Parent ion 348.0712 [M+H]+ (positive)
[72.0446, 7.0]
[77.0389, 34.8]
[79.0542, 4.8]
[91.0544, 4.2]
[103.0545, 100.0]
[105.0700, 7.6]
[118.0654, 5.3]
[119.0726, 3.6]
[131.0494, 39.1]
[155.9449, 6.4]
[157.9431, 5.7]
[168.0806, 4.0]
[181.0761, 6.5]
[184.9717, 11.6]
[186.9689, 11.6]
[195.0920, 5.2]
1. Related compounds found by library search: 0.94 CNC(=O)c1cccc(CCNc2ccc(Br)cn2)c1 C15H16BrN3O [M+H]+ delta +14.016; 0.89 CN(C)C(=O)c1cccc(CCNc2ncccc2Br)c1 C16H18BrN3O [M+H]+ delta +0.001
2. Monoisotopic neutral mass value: 347.0633
3. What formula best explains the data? C16H18BrN3O
4. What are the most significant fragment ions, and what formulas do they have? 131.0494 C9H7O+, 103.0545 C8H7+, 77.0389 C6H5+
5. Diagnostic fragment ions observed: 91.0544 = benzyl/tropylium, 77.0389 = phenyl
6. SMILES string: CN(C)C(=O)c1cccc(CCNc2ccc(Br)cn2)c1
7. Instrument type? Bruker timsTOF Pro 2
8. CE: 60 eV
9. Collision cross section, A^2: 169.2
